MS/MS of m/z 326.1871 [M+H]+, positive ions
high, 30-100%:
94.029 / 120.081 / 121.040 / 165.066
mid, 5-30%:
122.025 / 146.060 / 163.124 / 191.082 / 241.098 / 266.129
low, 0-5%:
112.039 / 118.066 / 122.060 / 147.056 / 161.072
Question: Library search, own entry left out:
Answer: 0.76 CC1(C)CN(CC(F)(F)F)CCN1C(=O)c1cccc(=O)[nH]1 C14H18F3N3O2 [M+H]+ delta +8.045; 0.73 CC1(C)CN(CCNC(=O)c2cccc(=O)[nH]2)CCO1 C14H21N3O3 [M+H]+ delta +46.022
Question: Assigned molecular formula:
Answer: C19H23N3O2
Question: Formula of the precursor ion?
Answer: C19H24N3O2+
Question: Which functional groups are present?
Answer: amide, aniline nitrogen, benzene ring, pyridine, piperazine
Question: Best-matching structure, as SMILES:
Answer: c1ccc(OC(C)C)c(C(=O)N2CCN(c3ccccc3)CC2)n1
Question: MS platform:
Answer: Bruker timsTOF Pro 2
Question: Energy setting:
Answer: 40 eV
Question: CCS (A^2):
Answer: 177.2
